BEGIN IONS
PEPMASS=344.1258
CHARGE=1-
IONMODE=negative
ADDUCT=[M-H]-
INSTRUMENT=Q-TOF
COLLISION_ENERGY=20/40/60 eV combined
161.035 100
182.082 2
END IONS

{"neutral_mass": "345.1325", "formula": "C17H19N3O5", "fragments": "161.035 C8H5N2O2-", "smiles": "C(=O)(O)CC1CCCN1C(=O)CCn1c(=O)[nH]c(=O)c2ccccc21"}
